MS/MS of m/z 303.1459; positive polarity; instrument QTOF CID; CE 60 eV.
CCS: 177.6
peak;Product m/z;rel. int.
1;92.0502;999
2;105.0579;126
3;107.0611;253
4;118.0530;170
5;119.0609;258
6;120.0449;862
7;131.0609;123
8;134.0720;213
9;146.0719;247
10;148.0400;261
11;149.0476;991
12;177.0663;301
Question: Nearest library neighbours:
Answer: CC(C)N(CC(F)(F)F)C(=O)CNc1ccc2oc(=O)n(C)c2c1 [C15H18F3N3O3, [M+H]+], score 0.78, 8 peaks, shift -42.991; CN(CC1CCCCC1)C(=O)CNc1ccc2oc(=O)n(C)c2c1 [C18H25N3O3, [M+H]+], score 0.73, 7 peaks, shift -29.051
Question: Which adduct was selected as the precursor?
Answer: [M+H]+
Question: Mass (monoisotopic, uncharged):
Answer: 302.1379
Question: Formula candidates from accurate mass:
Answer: C8H24ClN6O2P (-0.2 ppm), C14H26Cl2F2 (+2.2 ppm), C15H18N4O3 (+2.4 ppm), C12H22ClF3N2O (+4.5 ppm); 32 CHNOPSFCl formulas within 10 ppm
Question: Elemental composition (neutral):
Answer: C15H18N4O3
Question: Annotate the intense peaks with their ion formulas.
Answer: 177.0663 C9H9N2O2+, 148.0400 C8H6NO2+, 134.0720 C7H8N3+, 120.0449 C7H6NO+, 119.0609 C7H7N2+, 118.0530 C7H6N2+, 107.0611 C6H7N2+, 92.0502 C6H6N+
Question: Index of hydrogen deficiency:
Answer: 9
Question: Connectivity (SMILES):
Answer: n1oc(CC(C)C)nc1CNc1ccc2oc(=O)n(C)c2c1
Question: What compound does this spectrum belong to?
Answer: 3-methyl-5-({[5-(2-methylpropyl)-1,2,4-oxadiazol-3-yl]methyl}amino)-2,3-dihydro-1,3-benzoxazol-2-one
